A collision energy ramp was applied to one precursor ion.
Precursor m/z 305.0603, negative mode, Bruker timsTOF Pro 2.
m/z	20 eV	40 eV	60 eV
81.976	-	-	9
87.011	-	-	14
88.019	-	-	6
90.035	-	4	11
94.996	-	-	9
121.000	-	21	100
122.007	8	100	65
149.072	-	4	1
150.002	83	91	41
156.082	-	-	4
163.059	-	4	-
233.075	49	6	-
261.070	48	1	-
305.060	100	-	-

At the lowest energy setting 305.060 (C14H13N2O4S-) is the base peak; at the highest, 121.000 (C6H3NS-) is.
How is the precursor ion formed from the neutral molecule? [M-H]-. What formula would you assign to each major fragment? 261.070 C13H13N2O2S-; 233.075 C12H13N2OS-; 150.002 C7H4NOS-; 122.007 C6H4NS-; 121.000 C6H3NS-; 90.035 C6H4N-. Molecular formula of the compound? C14H14N2O4S. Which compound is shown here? 1-[5-(thiophen-2-yl)-1,3-oxazole-4-amido]cyclopentane-1-carboxylic acid. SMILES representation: O=C(NC1(C(=O)O)CCCC1)c1ncoc1-c1cccs1.
